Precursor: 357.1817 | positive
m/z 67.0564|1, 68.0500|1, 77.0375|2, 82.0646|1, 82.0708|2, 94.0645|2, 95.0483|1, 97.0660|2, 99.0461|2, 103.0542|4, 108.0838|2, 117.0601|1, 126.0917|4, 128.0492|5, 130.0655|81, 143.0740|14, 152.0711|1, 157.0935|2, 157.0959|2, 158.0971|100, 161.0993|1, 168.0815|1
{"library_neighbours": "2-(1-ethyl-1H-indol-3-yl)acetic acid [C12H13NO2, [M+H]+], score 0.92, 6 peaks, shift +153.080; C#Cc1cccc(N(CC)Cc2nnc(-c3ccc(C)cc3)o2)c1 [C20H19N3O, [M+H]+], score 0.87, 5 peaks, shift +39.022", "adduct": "[M+H]+", "neutral_mass": "356.1736", "candidate_formulas": "C16H31F2O2PS (-1.7 ppm), C20H24N2O4 (+2.3 ppm), C21H25FN2S (+6.1 ppm), C18H23F3N2O2 (+9.2 ppm); 58 CHNOPSFCl formulas within 10 ppm", "formula": "C20H24N2O4", "diagnostic_ions": "130.0655 = indolylmethyl (quinolinium), 77.0375 = phenyl", "groups": "carboxylic acid; amide; benzene ring; indole; pyrrolidine", "smiles": "CCn1cc(CC(=O)N2CC3COCCC3(C(=O)O)C2)c2ccccc21", "instrument": "Bruker timsTOF Pro 2", "collision_energy": "60 eV", "ccs": "188.3"}
